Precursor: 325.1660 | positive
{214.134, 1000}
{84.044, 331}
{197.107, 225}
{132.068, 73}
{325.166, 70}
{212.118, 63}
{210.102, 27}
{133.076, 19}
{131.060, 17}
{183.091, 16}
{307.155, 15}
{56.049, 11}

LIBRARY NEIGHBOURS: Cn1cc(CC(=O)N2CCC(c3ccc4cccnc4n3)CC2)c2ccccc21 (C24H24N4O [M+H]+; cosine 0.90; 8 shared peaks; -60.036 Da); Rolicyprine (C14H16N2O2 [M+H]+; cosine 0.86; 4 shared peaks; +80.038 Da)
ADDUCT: [M+H]+
FORMULA: C18H20N4O2
FRAGMENTS: 214.134 C13H16N3+, 212.118 C13H14N3+, 197.107 C13H13N2+, 132.068 C8H8N2+, 84.044 C4H6NO+
RDBE: 11
SMILES: c1(C2CCN(C(=O)C3CCC(=O)N3)CC2)ccc2cccnc2n1
NAME: 5-[4-(1,8-naphthyridin-2-yl)piperidine-1-carbonyl]pyrrolidin-2-one
INSTRUMENT: Orbitrap ID-X
COLLISION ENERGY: NCE 45
